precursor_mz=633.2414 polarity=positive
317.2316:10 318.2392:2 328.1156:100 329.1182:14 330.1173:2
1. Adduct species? [2M+Na]+
2. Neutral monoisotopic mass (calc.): 305.1263
3. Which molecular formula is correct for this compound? C16H19NO5
4. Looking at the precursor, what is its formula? C32H38N2NaO10+
5. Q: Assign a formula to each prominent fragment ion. 328.1156 C16H19NNaO5+
6. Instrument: Bruker timsTOF Pro 2
7. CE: 40 eV
8. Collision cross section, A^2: 241.0
